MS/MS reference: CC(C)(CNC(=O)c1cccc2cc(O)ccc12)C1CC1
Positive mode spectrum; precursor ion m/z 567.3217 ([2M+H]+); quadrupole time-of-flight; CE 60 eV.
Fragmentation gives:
143.0493	9
145.0658	8
171.0450	100
188.0686	3
